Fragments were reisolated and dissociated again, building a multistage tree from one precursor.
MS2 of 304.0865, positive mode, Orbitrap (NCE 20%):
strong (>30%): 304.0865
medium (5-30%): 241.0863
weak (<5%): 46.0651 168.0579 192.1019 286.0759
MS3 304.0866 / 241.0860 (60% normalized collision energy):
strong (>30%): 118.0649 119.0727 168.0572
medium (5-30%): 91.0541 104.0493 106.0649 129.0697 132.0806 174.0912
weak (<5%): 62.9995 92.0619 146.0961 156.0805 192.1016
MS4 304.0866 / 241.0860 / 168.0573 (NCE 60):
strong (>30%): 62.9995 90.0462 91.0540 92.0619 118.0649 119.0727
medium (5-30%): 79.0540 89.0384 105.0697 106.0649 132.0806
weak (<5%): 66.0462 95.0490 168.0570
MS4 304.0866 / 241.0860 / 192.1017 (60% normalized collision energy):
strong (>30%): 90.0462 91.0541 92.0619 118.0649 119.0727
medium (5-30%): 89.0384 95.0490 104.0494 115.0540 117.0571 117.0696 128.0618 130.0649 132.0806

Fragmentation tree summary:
C14H20Cl2NO2+, minus C2H4Cl gives C12H16ClNO2+, minus C3H5O2 gives C9H11ClN+
C14H20Cl2NO2+, minus C2H4Cl gives C12H16ClNO2+, minus CH2Cl gives C11H14NO2+
Q: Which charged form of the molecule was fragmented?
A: [M+H]+
Q: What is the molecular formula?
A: C14H19Cl2NO2
Q: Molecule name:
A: chlorambucil
Q: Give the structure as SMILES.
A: O=C(O)CCCc1ccc(N(CCCl)CCCl)cc1
